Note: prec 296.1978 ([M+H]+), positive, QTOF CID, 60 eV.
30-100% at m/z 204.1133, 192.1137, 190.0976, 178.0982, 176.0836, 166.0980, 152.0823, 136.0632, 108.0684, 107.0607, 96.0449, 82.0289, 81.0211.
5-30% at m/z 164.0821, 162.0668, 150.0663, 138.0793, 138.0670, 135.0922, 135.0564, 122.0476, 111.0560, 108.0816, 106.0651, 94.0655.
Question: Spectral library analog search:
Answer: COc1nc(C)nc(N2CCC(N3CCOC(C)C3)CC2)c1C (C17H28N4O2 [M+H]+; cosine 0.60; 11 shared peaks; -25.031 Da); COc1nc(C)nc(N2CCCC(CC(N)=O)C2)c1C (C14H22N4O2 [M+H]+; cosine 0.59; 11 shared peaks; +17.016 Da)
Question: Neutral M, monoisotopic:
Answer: 295.1896
Question: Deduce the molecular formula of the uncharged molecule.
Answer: C15H25N3O3
Question: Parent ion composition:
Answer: C15H26N3O3+
Question: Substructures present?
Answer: methoxy, morpholine, pyrimidine
Question: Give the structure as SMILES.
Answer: COCC1CN(c2nc(C)nc(OC)c2C)CC(C)(C)O1
